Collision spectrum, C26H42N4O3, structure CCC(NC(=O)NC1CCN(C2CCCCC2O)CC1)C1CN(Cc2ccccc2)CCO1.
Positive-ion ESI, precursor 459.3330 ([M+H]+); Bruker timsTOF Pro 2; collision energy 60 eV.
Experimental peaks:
> 30 % at m/z 207.150 [C12H19N2O+], 91.055 [C7H7+].
5–30 % at m/z 225.160 [C12H21N2O2+], 84.082 [C5H10N+], 139.087 [C7H11N2O+], 81.071 [C6H9+], 127.087 [C6H11N2O+], 182.155 [C11H20NO+].
≤ 5 % at m/z 79.055 [C6H7+], 218.155 [C14H20NO+], 125.071 [C6H9N2O+].
